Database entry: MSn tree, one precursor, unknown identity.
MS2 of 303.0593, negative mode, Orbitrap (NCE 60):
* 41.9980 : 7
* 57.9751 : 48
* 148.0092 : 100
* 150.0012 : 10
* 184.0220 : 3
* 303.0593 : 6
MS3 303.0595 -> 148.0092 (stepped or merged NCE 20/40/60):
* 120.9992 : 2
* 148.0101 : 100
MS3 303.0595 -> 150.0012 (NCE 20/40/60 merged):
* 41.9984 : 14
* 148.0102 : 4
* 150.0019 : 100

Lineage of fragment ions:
C18H11N2OS- -(C11H7O)-> C7H4N2S-
Which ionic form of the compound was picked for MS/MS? [M-H]-
Which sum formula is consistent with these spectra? C18H12N2OS
Report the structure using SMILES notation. c1ccc2sc(NC(=O)c3ccc4ccccc4c3)nc2c1
Putative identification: N-(1,3-benzothiazol-2-yl)naphthalene-2-carboxamide
